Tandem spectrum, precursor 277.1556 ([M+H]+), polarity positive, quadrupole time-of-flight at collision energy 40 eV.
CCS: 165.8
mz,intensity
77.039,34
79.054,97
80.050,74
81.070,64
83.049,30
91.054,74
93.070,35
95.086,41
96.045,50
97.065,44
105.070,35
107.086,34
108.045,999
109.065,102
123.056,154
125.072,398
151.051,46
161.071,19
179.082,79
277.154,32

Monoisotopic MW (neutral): 276.1474. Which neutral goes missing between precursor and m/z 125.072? C9H12O2. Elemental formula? C15H20N2O3. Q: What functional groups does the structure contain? amide, phenol, pyridine. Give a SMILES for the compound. O=C(NCc1cncc(O)c1)C1CC1C1CCOCC1.
